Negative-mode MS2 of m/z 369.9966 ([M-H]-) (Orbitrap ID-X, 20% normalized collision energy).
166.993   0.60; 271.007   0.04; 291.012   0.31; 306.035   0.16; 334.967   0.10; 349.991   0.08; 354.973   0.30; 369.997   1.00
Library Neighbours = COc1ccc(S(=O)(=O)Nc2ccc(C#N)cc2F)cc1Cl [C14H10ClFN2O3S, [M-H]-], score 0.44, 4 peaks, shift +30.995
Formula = C13H7F6NO3S
Class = Sulfanilides
Smiles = COc1ccc(NS(=O)(=O)c2c(F)c(F)c(F)c(F)c2F)cc1F
Name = Batabulin
